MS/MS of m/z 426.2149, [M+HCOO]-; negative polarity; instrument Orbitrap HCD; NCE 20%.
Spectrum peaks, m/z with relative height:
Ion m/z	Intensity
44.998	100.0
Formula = C21H27N5O2
Groups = amide, benzene ring
Smiles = Cc1nnc2n1CCN(C(=O)C1Cc3ccccc3CN1C(=O)CC(C)C)C2
